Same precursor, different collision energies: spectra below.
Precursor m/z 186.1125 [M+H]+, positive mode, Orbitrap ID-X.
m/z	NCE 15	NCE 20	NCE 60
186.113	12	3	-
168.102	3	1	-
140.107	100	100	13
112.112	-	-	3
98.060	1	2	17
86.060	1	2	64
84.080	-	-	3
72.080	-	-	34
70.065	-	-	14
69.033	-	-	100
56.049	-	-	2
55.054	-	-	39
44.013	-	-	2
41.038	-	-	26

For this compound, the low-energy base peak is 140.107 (C8H14NO+) and the high-energy base peak is 69.033 (C4H5O+).
- What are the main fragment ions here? 140.107 C8H14NO+, 98.060 C5H8NO+, 86.060 C4H8NO+, 72.080 C4H10N+, 70.065 C4H8N+, 69.033 C4H5O+, 55.054 C4H7+, 41.038 C3H5+
- Suggest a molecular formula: C9H15NO3
- What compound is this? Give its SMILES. C(C(=O)O)(C(C)C)N1CCCC1=O
- Proposed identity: 3-methyl-2-(2-oxopyrrolidin-1-yl)butanoic acid
